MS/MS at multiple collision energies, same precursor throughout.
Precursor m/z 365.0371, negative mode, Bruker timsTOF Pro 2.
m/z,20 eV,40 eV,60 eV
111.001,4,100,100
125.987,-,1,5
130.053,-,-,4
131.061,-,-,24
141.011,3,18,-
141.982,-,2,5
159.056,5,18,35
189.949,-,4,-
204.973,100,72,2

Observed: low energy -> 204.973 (C7H6ClO3S-) base peak; high energy -> 111.001 (C6H4Cl-) base peak.
Adduct	[M-H]-
Fragments	204.973 C7H6ClO3S-; 159.056 C9H7N2O-; 141.011 C7H6ClO-; 131.061 C8H7N2-; 111.001 C6H4Cl-
Formula	C16H15ClN2O4S
Smiles	COc1ccc(S(=O)(=O)N2c3ccccc3NC(=O)C2C)cc1Cl
